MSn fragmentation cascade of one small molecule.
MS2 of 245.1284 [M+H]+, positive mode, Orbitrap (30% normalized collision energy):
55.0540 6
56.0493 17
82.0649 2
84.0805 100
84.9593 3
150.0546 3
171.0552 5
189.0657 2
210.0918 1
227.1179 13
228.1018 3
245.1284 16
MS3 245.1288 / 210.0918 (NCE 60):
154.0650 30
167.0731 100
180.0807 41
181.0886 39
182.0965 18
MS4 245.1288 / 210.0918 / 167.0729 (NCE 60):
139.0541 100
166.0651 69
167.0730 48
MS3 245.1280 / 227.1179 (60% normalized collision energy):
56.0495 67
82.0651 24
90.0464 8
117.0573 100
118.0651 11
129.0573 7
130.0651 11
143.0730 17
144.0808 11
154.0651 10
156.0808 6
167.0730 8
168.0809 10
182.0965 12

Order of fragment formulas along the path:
C14H17N2O2+, minus H5NO gives C14H12NO+, minus C2H3O gives C12H9N+
C14H17N2O2+, minus H2O gives C14H15N2O+
1. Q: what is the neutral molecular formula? C14H16N2O2
2. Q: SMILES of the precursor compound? C(=O)(O)c1ccc2[nH]cc(C3CCNCC3)c2c1
